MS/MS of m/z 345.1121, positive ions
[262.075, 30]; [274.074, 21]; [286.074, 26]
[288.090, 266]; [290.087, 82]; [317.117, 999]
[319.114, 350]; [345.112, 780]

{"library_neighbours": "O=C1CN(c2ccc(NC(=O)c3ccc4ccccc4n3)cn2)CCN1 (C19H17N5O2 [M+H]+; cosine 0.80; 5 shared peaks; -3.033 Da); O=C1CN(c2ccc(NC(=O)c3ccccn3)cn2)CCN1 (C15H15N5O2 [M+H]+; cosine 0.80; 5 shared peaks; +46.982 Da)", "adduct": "[M+H]+", "neutral_mass": "344.1040", "formula": "C17H17ClN4O2", "groups": "amide; lactam; benzene ring; pyridine; piperazine; aryl chloride", "name": "3-chloro-2-methyl-N-[6-(3-oxopiperazin-1-yl)pyridin-3-yl]benzamide", "smiles": "Cc1c(Cl)cccc1C(=O)Nc1ccc(N2CCNC(=O)C2)nc1", "instrument": "Bruker timsTOF Pro 2", "collision_energy": "20 eV", "ccs": "191.6"}
